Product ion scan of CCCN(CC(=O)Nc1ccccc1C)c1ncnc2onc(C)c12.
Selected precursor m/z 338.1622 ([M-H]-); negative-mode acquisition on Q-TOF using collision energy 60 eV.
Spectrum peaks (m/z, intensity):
strong (>30%): 161.046 [C7H5N4O-] 119.048 [C8H7O-] 120.021 [C5H2N3O-] 148.039
medium (5-30%): 122.035 [C5H4N3O-] 133.028 108.033 146.036 [C7H4N3O-]
